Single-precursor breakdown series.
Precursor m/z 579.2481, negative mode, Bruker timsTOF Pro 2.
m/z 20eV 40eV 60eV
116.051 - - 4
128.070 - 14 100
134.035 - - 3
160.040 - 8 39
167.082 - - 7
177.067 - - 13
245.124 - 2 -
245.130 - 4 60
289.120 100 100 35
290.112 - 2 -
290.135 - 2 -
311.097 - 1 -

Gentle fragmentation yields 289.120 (C15H17N2O4-) as the main ion, while stronger fragmentation makes 128.070 (C6H10NO2-) the main ion.
Adduct: [2M-H]-
Fragments: 289.120 C15H17N2O4-, 245.130 C14H17N2O2-, 177.067 C9H9N2O2-, 160.040 C9H6NO2-, 128.070 C6H10NO2-
Formula: C15H18N2O4
Smiles: O=C(NCC(=O)N1CCC(C(=O)O)CC1)c1ccccc1
